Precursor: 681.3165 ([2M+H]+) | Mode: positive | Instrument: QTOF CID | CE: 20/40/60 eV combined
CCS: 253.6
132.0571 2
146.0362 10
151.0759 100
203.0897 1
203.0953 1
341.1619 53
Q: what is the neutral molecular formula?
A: C18H20N4O3
Q: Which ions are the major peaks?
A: 341.1619 C18H21N4O3+, 151.0759 C9H11O2+, 146.0362 C7H4N3O+
Q: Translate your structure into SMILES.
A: CCN(Cc1ccc(OC)c(OC)c1)C(=O)c1ccc2[nH]nnc2c1
